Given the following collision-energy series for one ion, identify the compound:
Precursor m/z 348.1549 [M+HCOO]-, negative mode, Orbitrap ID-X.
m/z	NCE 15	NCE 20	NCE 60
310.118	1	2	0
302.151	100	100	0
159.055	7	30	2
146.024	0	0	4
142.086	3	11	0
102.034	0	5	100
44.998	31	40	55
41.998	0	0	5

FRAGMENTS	302.151 C16H20N3O3-, 159.055 C9H7N2O-, 142.086 C7H12NO2-
FORMULA	C16H21N3O3
SMILES	C(C)(CC)C(CO)NC(=O)c1nn(C)c(=O)c2ccccc12
